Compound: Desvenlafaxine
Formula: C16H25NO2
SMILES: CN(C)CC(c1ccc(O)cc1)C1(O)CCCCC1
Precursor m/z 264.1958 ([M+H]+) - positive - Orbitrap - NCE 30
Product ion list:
strong (>30%): 58.065 [C3H8N+]
medium (5-30%): 107.049 [C7H7O+]
weak (<5%): 133.065 [C9H9O+] 201.128 [C14H17O+] 246.186 [C16H24NO+]
